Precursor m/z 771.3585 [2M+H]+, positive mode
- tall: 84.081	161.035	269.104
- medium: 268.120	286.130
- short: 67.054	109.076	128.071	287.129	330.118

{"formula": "C19H23N5O4", "fragments": "286.130 C14H16N5O2+, 269.104 C14H13N4O2+, 268.120 C14H14N5O+, 161.035 C8H5N2O2+, 128.071 C6H10NO2+, 109.076 C6H9N2+, 84.081 C5H10N+, 67.054 C5H7+", "smiles": "CC(C)(C)OC(=O)NC1(c2noc(-c3cccc4[nH]c(=O)[nH]c34)n2)CCCC1", "instrument": "Bruker timsTOF Pro 2", "collision_energy": "60 eV", "ccs": "270.6"}
